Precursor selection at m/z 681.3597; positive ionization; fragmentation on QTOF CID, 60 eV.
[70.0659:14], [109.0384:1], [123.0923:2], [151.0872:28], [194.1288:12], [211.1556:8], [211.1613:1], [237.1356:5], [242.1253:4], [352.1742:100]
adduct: [2M+Na]+
neutral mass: 329.1852
formula: C17H23N5O2
fragments: 352.1742 C17H23N5NaO2+, 194.1288 C10H16N3O+, 151.0872 C8H11N2O+, 70.0659 C4H8N+
smiles: CC(C)n1ccc(CC(=O)N2CCCC2c2noc(C3CC3)n2)n1
